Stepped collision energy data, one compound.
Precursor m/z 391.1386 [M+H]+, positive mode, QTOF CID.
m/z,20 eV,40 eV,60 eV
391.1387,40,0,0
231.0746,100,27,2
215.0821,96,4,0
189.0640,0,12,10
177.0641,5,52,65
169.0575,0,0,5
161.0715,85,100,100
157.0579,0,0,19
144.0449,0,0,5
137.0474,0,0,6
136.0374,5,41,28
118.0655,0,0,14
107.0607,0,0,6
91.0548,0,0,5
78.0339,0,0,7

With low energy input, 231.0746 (C10H10F3N2O+) is the prominent product ion; with high energy input, 161.0715 (C9H9N2O+) is.
Fragments	231.0746 C10H10F3N2O+; 215.0821 C12H11N2O2+; 189.0640 C8H8F3N2+; 177.0641 C7H8F3N2+; 161.0715 C9H9N2O+; 136.0374 C5H5F3N+
Formula	C19H17F3N4O2
Smiles	Cc1cccc2c(=O)n(CCC(=O)N(CC(F)(F)F)c3ccccn3)cnc12
